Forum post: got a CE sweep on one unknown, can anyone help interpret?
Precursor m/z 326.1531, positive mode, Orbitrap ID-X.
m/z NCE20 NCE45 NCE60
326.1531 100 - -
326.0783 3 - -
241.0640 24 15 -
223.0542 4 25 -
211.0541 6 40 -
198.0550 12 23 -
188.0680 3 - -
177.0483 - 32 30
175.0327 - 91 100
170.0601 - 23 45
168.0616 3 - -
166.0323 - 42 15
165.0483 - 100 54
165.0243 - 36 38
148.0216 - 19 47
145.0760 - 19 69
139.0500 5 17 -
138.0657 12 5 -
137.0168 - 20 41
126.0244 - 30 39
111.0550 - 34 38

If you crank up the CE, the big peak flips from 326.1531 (C15H24N3O3S+) to 175.0327 (C9H7N2S+).
- Which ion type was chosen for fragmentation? [M+H]+
- Fragment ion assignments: 241.0640 C10H13N2O3S+, 223.0542 C10H11N2O2S+, 211.0541 C9H11N2O2S+, 177.0483 C9H9N2S+, 175.0327 C9H7N2S+, 165.0483 C8H9N2S+, 145.0760 C9H9N2+, 137.0168 C6H5N2S+
- What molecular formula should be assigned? C15H23N3O3S
- Tentative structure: O=S(=O)(c1cccnc1N1CCC(CO)C1)N1CCCCC1
